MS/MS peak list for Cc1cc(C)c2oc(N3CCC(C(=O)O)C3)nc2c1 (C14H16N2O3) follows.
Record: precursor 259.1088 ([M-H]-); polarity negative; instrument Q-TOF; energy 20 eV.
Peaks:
# above 30% of base peak
215.1187 [C13H15N2O-]; 161.0716 [C9H9N2O-]
# 5-30%
259.1082 [C14H15N2O3-]; 160.0642 [C9H8N2O-]
CCS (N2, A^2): 185.6
